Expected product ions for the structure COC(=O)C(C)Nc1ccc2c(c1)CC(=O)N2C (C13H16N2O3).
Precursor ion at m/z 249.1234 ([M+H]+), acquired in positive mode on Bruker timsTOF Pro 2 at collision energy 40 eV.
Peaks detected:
189.103 45 C11H13N2O+
162.079 999 C9H10N2O+
161.071 26 C9H9N2O+
134.084 594 C8H10N2+
133.076 906 C8H9N2+
116.050 35 C8H6N+
106.065 29 C7H8N+
